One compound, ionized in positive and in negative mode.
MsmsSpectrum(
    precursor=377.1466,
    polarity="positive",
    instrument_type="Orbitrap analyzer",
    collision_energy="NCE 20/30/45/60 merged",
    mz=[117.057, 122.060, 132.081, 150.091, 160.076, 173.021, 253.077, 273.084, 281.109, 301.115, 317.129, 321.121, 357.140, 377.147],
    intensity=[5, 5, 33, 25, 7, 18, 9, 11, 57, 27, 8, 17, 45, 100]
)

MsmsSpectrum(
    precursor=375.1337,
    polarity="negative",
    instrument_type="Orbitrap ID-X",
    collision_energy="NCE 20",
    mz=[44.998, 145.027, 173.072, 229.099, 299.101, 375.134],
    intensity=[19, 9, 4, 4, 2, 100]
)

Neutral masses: 376.1393 from 377.1466 as [M+H]+; 376.1410 from 375.1337 as [M-H]-.
formula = C20H19F3N2O2
fragments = from the [M+H]+ precursor, 357.140 C20H19F2N2O2+; 301.115 C17H15F2N2O+; 281.109 C17H14FN2O+; 173.021 C8H4F3O+; 132.081 C9H10N+
smiles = CCC(=O)N1CCCc2ccc(NC(=O)c3ccccc3C(F)(F)F)cc21
name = N-(1-propanoyl-1,2,3,4-tetrahydroquinolin-7-yl)-2-(trifluoromethyl)benzamide
